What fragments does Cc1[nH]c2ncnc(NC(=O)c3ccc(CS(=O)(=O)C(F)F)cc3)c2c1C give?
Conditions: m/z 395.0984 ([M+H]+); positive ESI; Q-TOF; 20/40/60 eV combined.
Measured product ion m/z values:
major [30-100%]: [90.0467 118.0416 162.0904 280.1322 [C16H16N4O+] 395.0994 [C17H17F2N4O3S+]]
moderate [5-30%]: [135.0794 146.0716 [C8H8N3+] 252.1372 [C15H16N4+]]
CCS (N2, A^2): 194.1
